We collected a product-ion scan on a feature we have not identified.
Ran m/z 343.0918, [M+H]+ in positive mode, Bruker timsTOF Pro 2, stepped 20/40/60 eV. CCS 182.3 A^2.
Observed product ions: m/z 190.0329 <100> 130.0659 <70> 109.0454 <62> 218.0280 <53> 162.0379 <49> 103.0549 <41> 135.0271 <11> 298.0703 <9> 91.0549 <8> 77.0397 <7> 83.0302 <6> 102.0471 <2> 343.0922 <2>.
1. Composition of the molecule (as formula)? C18H15FN2O2S
2. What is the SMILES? O=C(Cn1cc(-c2ccccc2)sc1=O)NCc1ccccc1F
